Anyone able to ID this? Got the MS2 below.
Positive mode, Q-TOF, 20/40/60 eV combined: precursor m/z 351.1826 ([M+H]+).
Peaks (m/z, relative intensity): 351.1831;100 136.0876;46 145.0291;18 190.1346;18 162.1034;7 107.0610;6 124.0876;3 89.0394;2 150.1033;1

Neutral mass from [M+H]+: 351.1826 - 1.0073 = 350.1753 Da.
Elemental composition C20H22N4O2 (+3.0 ppm, RDBE 12), picked from 45 formulas within 10 ppm.
Formulas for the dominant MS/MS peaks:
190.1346 C11H16N3+, loss of C9H7NO2
162.1034 C9H12N3+, loss of C11H11NO2
145.0291 C9H5O2+, loss of C11H18N4
136.0876 C7H10N3+, loss of C13H13NO2
107.0610 C6H7N2+, loss of C14H16N2O2
Substructure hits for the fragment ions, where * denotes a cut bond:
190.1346 *C1CCN(c2cc(C)nc(C)n2)CC1
145.0291 *C(=O)c1cc2ccccc2o1
107.0610 *c1cc(C)nc(C)n1
Assigned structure Cc1cc(N2CCC(NC(=O)c3cc4ccccc4o3)CC2)nc(C)n1; molecular formula C20H22N4O2.
